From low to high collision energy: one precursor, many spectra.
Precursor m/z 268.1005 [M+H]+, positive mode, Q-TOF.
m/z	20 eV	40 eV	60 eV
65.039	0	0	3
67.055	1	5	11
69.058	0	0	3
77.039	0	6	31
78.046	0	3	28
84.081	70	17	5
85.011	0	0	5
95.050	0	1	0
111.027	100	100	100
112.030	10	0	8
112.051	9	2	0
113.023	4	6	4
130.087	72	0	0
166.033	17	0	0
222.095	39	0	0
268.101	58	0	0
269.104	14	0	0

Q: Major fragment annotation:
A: 222.095 C12H16NOS+, 166.033 C8H8NOS+, 130.087 C6H12NO2+, 111.027 C6H7S+, 84.081 C5H10N+, 78.046 C6H6+, 77.039 C6H5+, 67.055 C5H7+
Q: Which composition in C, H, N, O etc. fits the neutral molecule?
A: C13H17NO3S
Q: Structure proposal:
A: C(=O)(O)C(CC1CC1)NC(=O)Cc1ccc(C)s1
